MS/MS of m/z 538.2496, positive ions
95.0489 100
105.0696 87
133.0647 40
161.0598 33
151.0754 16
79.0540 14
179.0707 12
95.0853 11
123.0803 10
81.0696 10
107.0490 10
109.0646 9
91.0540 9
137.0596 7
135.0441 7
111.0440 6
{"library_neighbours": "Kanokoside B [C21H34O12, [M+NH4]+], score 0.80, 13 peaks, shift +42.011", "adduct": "[M+NH4]+", "formula": "C23H36O13", "fragments": "133.0647 C9H9O+, 105.0696 C8H9+, 95.0489 C6H7O+", "class": "Prenol lipids / Terpene glycosides", "np_class": "Terpenoids / Monoterpenoids / Iridoids monoterpenoids", "groups": "ester, alcohol, glycoside", "smiles": "CC(=O)OCC1(O)C(O)CC2C(COC3OC(CO)C(O)C(O)C3O)=COC(OC(=O)CC(C)C)C21", "reported_from": "Viburnum suspensum", "instrument": "Orbitrap ID-X", "collision_energy": "60% (normalized)"}
